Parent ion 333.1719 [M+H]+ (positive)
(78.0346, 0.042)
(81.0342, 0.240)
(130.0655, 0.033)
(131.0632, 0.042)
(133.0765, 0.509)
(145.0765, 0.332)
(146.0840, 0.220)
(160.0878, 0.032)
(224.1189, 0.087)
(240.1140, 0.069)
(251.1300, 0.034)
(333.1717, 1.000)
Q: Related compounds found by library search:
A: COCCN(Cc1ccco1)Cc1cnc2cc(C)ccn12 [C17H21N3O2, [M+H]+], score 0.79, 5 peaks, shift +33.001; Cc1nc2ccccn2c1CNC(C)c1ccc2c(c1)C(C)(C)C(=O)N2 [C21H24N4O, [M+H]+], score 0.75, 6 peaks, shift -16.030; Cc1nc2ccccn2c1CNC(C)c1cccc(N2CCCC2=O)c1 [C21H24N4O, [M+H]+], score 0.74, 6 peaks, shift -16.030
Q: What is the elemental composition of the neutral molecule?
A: C20H20N4O
Q: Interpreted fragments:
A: 145.0765 C9H9N2+, 133.0765 C8H9N2+, 81.0342 C5H5O+
Q: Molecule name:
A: [(furan-2-yl)methyl]({2-methylimidazo[1,2-a]pyridin-3-yl}methyl)[(pyridin-3-yl)methyl]amine
Q: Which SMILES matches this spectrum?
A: Cc1nc2ccccn2c1CN(Cc1cccnc1)Cc1ccco1
Q: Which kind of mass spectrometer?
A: Bruker timsTOF Pro 2
Q: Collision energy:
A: 20/40/60 eV combined
Q: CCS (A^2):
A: 171.6
